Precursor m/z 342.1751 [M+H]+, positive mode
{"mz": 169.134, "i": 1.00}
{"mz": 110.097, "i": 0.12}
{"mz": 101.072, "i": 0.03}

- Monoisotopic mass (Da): 341.1670
- Elemental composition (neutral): C17H25ClFN3O
- Identify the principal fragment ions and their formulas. 169.134 C9H17N2O+, 110.097 C7H12N+, 101.072 C4H9N2O+
- DBE: 6
- Structure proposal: CNC(=O)CN1CCC(CN(C)Cc2cc(F)ccc2Cl)CC1
- Instrument: Bruker timsTOF Pro 2
- Energy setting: 40 eV
- CCS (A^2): 171.6
